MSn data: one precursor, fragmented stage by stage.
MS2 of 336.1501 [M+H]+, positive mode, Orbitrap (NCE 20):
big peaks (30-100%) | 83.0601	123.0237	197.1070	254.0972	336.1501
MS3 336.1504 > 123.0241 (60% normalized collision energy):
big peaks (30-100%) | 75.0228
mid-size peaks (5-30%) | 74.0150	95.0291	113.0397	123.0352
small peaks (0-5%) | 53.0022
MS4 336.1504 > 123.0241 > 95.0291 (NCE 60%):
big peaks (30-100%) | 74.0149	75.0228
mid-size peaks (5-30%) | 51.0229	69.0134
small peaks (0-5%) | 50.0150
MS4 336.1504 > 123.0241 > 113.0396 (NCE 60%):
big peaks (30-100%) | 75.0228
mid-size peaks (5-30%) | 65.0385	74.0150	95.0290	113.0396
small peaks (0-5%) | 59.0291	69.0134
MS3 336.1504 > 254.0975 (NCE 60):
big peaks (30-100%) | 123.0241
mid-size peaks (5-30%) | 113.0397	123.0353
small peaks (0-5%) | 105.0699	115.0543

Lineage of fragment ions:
C20H19FN3O+ -(C13H15N3)-> C7H4FO+ -(CO)-> C6H4F+
C20H19FN3O+ -(C4H6N2)-> C16H13FNO+
Formula: C20H18FN3O
Smiles: Cn1cc(C2CN(C(=O)c3ccccc3F)Cc3ccccc32)cn1
